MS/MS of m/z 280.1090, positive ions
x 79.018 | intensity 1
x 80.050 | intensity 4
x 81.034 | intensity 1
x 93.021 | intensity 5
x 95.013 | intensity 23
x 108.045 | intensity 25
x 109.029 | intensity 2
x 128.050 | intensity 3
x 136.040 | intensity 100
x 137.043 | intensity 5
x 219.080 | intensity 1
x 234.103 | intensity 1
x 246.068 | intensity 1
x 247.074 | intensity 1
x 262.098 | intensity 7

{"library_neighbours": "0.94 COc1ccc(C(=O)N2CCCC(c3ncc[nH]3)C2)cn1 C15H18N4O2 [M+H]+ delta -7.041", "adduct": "[M+H]+", "formula": "C16H13N3O2", "fragments": "262.098 C16H12N3O+, 136.040 C7H6NO2+, 108.045 C6H6NO+, 93.021 C5H3NO+, 80.050 C5H6N+", "groups": "amide, methoxy, benzene ring, pyridine", "smiles": "COc1ccc(C(=O)Nc2cccc3cccnc23)cn1", "instrument": "Bruker timsTOF Pro 2", "collision_energy": "40 eV", "ccs": "163.0"}
